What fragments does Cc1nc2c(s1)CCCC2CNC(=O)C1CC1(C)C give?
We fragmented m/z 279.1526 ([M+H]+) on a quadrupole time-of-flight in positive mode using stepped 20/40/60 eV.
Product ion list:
279.153 100 C15H23N2OS+
183.096 49 C9H15N2S+
166.069 58 C9H12NS+
154.069 6 C8H12NS+
125.042 8 C7H9S+
97.065 23 C6H9O+
97.011 3 C5H5S+
91.055 7
CCS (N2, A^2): 165.4
